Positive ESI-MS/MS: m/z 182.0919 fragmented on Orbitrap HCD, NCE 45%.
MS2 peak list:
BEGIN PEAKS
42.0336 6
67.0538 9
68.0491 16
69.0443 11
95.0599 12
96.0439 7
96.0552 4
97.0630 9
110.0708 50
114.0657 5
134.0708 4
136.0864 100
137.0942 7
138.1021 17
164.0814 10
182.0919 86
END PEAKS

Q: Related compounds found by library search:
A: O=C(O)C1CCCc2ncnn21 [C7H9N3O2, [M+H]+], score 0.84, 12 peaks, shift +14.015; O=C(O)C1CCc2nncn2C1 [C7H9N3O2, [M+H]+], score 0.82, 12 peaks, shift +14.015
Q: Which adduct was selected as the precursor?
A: [M+H]+
Q: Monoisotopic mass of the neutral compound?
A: 181.0851
Q: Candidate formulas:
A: C8H11N3O2 (-2.8 ppm)
Q: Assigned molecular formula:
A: C8H11N3O2
Q: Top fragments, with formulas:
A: 138.1021 C7H12N3+, 136.0864 C7H10N3+, 110.0708 C5H8N3+
Q: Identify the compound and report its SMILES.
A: C1(C(=O)O)CCc2nc(C)nn2C1
